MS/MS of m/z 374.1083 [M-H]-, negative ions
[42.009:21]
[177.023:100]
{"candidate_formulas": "C20H17N5OS (+0.5 ppm), C14H22ClF4N3S (-0.9 ppm), C10H21ClF2N7O2P (+1.3 ppm); 53 CHNOPSFCl formulas within 5 ppm", "formula": "C20H17N5OS", "smiles": "O=C(CCSc1nnnn1-c1ccccc1)Nc1cccc2ccccc12", "instrument": "Orbitrap ID-X", "collision_energy": "15% (normalized)"}
